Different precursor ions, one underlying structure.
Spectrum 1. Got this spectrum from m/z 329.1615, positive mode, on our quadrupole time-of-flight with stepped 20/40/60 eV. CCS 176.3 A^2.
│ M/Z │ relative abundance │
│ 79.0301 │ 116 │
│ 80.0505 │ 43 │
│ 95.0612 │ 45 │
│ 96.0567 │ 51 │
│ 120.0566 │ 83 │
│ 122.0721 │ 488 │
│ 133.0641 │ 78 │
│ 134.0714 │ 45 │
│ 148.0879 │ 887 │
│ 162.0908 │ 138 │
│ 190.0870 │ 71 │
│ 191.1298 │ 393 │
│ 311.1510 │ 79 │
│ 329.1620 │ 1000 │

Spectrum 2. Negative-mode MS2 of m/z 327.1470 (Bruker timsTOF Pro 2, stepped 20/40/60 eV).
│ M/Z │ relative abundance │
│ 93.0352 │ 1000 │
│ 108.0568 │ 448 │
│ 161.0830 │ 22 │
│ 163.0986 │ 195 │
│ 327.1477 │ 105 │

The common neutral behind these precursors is 328.1542 from 329.1615 as [M+H]+, 328.1543 from 327.1470 as [M-H]-.
Question: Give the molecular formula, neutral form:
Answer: C17H20N4O3
Question: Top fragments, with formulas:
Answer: from the [M-H]- precursor, 163.0986 C8H11N4-, 108.0568 C5H6N3-, 93.0352 C6H5O-
Question: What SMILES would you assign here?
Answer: O=C(O)c1ccccc1OCCN1CCN(c2ncccn2)CC1
